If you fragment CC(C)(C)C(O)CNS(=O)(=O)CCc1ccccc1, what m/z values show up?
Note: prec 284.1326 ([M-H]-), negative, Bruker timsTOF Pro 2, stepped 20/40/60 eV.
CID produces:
mz,intensity,formula
116.1083,100,C6H14NO-
180.0703,62,C6H14NO3S-
114.0922,33,C6H12NO-
75.9870,25,CH2NOS-
64.9711,16,HO2S-
162.0595,10,C6H12NO2S-
63.9626,4,O2S-
Collision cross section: 173.1
